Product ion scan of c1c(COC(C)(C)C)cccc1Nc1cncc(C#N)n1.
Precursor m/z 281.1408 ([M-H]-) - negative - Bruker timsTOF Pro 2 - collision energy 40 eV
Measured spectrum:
high [> 30 %]: 207.068,208.076,225.079 | mid [5–30 %]: 119.036,153.046,154.053,195.068,206.060,223.064,281.142 | low [≤ 5 %]: 171.056,180.057,181.065,194.059
